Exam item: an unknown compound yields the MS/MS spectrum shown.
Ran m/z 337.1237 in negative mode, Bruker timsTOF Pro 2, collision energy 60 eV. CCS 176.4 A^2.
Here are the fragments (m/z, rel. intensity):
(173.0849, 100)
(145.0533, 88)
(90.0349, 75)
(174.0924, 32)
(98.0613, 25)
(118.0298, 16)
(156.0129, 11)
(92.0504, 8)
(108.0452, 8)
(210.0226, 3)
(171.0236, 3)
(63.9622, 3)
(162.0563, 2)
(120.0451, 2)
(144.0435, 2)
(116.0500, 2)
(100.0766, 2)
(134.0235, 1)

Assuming [M-H]-, what neutral mass results? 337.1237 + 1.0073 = 338.1310 Da.
Of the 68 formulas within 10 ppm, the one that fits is C16H22N2O4S (+2.8 ppm, RDBE 7).
Fragment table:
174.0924 C11H12NO-, loss of C5H9NO3S
173.0849 C11H11NO-, loss of C5H10NO3S
145.0533 C9H7NO-, loss of C7H14NO3S
98.0613 C5H8NO-, loss of C11H13NO3S
90.0349 C6H4N-, loss of C10H17NO4S
We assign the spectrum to N-{3-[(3-hydroxypiperidin-1-yl)sulfonyl]phenyl}cyclobutanecarboxamide, formula C16H22N2O4S, SMILES O=C(Nc1cccc(S(=O)(=O)N2CCCC(O)C2)c1)C1CCC1.
